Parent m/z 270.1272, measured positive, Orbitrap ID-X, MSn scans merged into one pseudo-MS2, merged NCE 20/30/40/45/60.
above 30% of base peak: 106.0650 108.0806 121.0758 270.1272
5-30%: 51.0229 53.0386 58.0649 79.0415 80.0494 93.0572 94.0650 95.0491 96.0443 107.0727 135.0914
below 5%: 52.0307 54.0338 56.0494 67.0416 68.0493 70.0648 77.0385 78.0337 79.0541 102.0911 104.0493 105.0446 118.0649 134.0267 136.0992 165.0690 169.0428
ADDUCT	[M+H]+
NEUTRAL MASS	269.1198
FORMULA	C12H19N3O2S
PRECURSOR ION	C12H20N3O2S+
GROUPS	sulfonamide; pyridine; pyrrolidine
SMILES	CC(c1cccnc1)N(C)S(=O)(=O)N1CCCC1
